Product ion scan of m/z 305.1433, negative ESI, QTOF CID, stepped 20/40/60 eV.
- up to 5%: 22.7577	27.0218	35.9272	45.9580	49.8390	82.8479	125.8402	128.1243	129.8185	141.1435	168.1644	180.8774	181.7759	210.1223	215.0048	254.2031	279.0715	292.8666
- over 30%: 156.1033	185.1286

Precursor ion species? [M-H]-
Molecular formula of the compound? C12H20F2N4O3
Canonical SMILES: CCC(CC)C(O)CNC(=O)NCc1nc(C(F)F)no1
